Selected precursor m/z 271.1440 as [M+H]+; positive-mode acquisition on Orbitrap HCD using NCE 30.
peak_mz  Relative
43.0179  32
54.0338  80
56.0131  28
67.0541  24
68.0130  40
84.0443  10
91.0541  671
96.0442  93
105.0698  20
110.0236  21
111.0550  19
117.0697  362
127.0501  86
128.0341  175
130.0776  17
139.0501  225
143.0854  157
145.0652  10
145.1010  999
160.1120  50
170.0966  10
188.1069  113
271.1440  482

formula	C16H18N2O2
smiles	C1CN(C(=O)c2cc(C)on2)CC1Cc1ccccc1
